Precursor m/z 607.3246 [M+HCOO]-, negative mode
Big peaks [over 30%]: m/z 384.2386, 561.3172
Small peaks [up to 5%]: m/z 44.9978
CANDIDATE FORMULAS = C31H42N6O4 (-0.6 ppm), C28H48F2N2O5S (+2.1 ppm), C25H44F2N6O6 (-4.7 ppm); 122 CHNOPSFCl formulas within 5 ppm
FORMULA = C31H42N6O4
FRAGMENTS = 561.3172 C31H41N6O4-
NEUTRAL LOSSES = CH2O2 (formic acid from the adduct) to 561.3172
CLASS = Diazinanes / Piperazines
SMILES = COc1cc2c(N3CCN(C(=O)Nc4ccc(OC(C)C)cc4)CC3)ncnc2cc1OCCCN1CCCCC1
NAME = Tandutinib
INSTRUMENT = Orbitrap ID-X
COLLISION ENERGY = 20% (normalized)
